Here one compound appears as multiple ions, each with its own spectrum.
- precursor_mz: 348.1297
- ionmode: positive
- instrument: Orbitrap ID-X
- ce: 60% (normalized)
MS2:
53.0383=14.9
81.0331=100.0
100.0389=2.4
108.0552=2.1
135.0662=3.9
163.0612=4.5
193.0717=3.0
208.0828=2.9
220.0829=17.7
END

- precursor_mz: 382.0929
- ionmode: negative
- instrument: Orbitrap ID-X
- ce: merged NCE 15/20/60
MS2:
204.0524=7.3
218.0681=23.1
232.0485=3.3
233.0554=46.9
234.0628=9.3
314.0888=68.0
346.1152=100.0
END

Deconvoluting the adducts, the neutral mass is 347.1224 from 348.1297 as [M+H]+, 347.1235 from 382.0929 as [M+Cl]-.
Q: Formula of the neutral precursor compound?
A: C15H17N5O5
Q: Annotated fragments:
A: from the [M+H]+ precursor, 220.0829 C9H10N5O2+; 163.0612 C7H7N4O+; 135.0662 C6H7N4+; 81.0331 C5H5O+; 53.0383 C4H5+
Q: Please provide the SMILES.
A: COC(=O)Cn1c(NCc2ccco2)nc2c1c(=O)n(C)c(=O)n2C
